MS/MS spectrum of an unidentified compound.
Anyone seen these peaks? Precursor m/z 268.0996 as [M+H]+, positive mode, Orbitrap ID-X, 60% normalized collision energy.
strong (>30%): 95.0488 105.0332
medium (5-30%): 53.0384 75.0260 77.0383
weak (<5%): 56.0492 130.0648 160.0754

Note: [M+H]+ assumed; M = 268.0996 - 1.0073 = 267.0923 Da.
How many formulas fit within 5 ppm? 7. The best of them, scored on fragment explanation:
C8H18ClN5OS +1.0 ppm, 37%
C7H18N5O2PS +1.7 ppm, 45%
C10H15F2NO5 +1.9 ppm, 29%
C13H17NO3S -2.2 ppm, 100%
C11H11F2N5O -3.2 ppm, 94%
Fragment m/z 75.0260 (C3H7S+) is derivable from C13H17NO3S only; C11H11F2N5O lacks the atoms for it.
Top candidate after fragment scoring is C13H17NO3S at -2.2 ppm with RDBE 6.
Product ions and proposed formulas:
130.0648 C9H8N+, loss of C4H10O3S
105.0332 C7H5O+, loss of C6H13NO2S; benzoyl
77.0383 C6H5+, loss of C7H13NO3S; phenyl
75.0260 C3H7S+, loss of C10H11NO3
56.0492 C3H6N+, loss of C10H12O3S
53.0384 C4H5+, loss of C9H13NO3S
Possible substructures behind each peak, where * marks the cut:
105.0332 *C(=O)c1ccccc1
77.0383 *c1ccccc1
75.0260 *CSCC
The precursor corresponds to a C13H17NO3S species with structure CCSCCC(NC(=O)c1ccccc1)C(=O)O.
Because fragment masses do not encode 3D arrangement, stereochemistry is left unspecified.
